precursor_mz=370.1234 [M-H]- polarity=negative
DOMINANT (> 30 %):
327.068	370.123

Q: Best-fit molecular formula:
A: C19H21N3O3S
Q: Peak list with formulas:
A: 327.068 C16H13N3O3S-
Q: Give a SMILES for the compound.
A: Cc1cc(Nc2ncnc3ccc(S(C)(=O)=O)cc23)ccc1OC(C)C
Q: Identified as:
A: 6-methanesulfonyl-N-[3-methyl-4-(propan-2-yloxy)phenyl]quinazolin-4-amine
Q: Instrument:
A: Bruker timsTOF Pro 2
Q: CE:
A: 20 eV
Q: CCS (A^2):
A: 198.3
